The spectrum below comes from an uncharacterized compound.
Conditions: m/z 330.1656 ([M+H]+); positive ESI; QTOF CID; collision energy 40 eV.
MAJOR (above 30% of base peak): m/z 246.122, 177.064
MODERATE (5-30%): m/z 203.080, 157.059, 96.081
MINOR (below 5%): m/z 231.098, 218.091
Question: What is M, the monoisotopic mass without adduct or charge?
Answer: 329.1576
Question: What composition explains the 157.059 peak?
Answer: C7H7F2N2+
Question: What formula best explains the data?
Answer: C13H18F3N7
Question: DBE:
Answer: 7
Question: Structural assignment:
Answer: c1(CN2CCCC(c3nc(C(F)(F)F)cn3C)C2)nnnn1C
